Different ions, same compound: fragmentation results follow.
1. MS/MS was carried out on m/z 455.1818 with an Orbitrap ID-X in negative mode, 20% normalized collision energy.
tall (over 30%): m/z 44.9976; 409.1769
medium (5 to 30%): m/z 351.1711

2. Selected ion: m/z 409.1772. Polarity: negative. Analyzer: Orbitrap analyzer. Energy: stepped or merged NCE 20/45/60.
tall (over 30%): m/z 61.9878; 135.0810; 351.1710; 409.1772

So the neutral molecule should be 410.1836 from 455.1818 as [M+HCOO]-, 410.1845 from 409.1772 as [M-H]-.
Molecular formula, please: C23H26N2O5
Peak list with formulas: from the [M-H]- precursor, 351.1710 C21H23N2O3-, 135.0810 C9H11O-
Identify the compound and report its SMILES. CC(C)c1ccc(OCC(=O)NCC2CC(=O)N(c3ccc4c(c3)OCO4)C2)cc1
